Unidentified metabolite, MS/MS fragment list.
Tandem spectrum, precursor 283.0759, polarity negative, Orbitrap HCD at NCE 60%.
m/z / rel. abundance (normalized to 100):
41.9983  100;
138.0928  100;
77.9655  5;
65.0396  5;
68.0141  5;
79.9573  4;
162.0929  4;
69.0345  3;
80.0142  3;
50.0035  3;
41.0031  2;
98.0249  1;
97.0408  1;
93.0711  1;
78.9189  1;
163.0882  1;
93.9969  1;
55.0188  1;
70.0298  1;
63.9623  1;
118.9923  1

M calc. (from [M-H]-): 283.0759 + 1.0073 = 284.0832 Da
For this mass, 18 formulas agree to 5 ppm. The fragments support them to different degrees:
C12H16N2O4S +0.3 ppm, 100%
C11H14FN4O2P -2.3 ppm, 95%
C9H17FN2O5S -3.7 ppm, 99%
Tied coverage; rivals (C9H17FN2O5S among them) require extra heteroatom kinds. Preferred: C12H16N2O4S, +0.3 ppm, RDBE 6.
Consistent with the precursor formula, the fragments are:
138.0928 C8H12NO-, loss of C4H3NO3S
79.9573 O3S-, loss of C12H15N2O
77.9655 NO2S-, loss of C12H15NO2
68.0141 C3H2NO-, loss of C9H13NO3S
65.0396 C5H5-, loss of C7H10N2O4S
41.9983 CNO-, loss of C11H15NO3S; cyanate
What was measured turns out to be O=C(NS(=O)(=O)Cc1ccon1)C1CC2CCC1C2, i.e. C12H16N2O4S.
